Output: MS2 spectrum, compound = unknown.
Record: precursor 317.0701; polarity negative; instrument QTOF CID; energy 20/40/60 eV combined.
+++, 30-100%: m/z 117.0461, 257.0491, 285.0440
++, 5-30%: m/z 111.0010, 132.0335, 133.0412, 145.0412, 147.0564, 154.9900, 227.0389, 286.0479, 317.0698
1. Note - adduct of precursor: [M-H]-
2. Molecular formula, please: C16H15ClN2O3
3. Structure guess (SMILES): COC(=O)CNc1ccccc1NC(=O)c1ccc(Cl)cc1
